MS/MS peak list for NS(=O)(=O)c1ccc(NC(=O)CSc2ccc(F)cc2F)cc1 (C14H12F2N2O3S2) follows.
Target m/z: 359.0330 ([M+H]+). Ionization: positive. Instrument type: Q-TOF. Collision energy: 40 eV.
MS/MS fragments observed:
|| Ion m/z || intensity || Annotation ||
|| 90.046 || 24 ||  ||
|| 92.050 || 142 || C6H6N+ ||
|| 93.058 || 51 || C6H7N+ ||
|| 108.045 || 149 ||  ||
|| 133.052 || 59 || C8H7NO+ ||
|| 156.012 || 67 || C6H6NO2S+ ||
|| 159.008 || 999 ||  ||
|| 161.004 || 47 ||  ||
|| 173.038 || 206 || C6H9N2O2S+ ||
|| 213.034 || 25 ||  ||
CCS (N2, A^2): 183.6
